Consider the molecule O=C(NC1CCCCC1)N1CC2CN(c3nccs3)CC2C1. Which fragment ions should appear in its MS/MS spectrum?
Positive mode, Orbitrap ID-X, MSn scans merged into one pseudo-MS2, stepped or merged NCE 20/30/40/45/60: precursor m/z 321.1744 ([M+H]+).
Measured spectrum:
**+++ (>30%)** 196.090 [C9H14N3S+] / 321.174 [C16H25N4OS+]
**++ (5-30%)** 42.034 [C2H4N+] / 44.049 [C2H6N+] / 86.006 [C3H4NS+] / 113.017 [C4H5N2S+] / 136.021 [C7H6NS+] / 163.032 [C8H7N2S+] / 222.069 [C10H12N3OS+]
**+ (<5%)** 127.032 [C5H7N2S+] / 153.048 [C7H9N2S+] / 239.096 [C10H15N4OS+]
